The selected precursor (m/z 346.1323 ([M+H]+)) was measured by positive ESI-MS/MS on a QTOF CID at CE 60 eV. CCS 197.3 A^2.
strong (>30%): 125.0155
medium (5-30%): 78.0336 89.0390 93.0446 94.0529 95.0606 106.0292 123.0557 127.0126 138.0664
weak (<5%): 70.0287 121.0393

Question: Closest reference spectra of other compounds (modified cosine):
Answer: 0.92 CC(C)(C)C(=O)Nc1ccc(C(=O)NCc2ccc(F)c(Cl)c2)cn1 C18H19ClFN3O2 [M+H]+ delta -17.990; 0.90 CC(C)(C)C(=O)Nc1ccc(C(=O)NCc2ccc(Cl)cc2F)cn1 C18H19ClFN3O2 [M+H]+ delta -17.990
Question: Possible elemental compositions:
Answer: C18H20ClN3O2 (+1.8 ppm), C13H25F2NO3S2 (+1.8 ppm), C16H25ClNO3P (-3.0 ppm), C15H20FNO7 (+7.7 ppm), C12H19N5O7 (-9.9 ppm); 66 CHNOPSFCl formulas within 10 ppm
Question: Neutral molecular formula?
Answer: C18H20ClN3O2
Question: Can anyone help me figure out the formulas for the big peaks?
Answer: 125.0155 C7H6Cl+; 123.0557 C6H7N2O+; 94.0529 C5H6N2+
Question: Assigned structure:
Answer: CC(C)(C)C(=O)Nc1ccc(C(=O)NCc2ccc(Cl)cc2)cn1
Question: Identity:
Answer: N-[(4-chlorophenyl)methyl]-6-(2,2-dimethylpropanamido)pyridine-3-carboxamide
